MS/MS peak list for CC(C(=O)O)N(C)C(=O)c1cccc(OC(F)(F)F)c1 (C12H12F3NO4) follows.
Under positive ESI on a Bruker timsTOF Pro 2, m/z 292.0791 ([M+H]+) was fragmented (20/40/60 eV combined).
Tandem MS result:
- high [30-100%]: 95.030, 189.017 [C8H4F3O2+]
- mid [5-30%]: 75.023 [C6H3+], 161.021 [C7H4F3O+], 246.074 [C11H11F3NO2+]
- low [0-5%]: 74.015 [C6H2+]
Collision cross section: 159.1
